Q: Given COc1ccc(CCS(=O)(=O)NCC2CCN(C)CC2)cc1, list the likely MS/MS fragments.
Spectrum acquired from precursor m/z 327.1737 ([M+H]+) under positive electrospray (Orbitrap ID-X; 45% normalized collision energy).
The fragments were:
79.0537:3 105.0694:17 112.1115:73 120.0565:2 135.0799:100 144.0838:4 172.0788:3 327.1736:15
